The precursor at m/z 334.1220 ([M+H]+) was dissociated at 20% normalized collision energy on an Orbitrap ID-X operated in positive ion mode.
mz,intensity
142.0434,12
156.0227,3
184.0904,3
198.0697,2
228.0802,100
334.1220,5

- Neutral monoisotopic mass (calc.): 333.1147
- What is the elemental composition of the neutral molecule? C16H19N3O3S
- Key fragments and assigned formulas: 228.0802 C9H14N3O2S+; 184.0904 C8H14N3S+; 156.0227 C5H6N3OS+; 142.0434 C5H8N3S+
- Canonical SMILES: CCc1nnc(NC(=O)C2(C)COC(c3ccccc3)OC2)s1
